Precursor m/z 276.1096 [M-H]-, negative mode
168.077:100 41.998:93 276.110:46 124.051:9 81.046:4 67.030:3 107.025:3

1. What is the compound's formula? C12H15N5O3
2. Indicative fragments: 41.998 = cyanate
3. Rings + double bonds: 8
4. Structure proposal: O=C(Cc1ccn[nH]1)N1CCC(c2n[nH]c(=O)o2)CC1
5. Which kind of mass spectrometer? Orbitrap ID-X, MSn scans merged into one pseudo-MS2
6. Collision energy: merged NCE 20/30/40/60
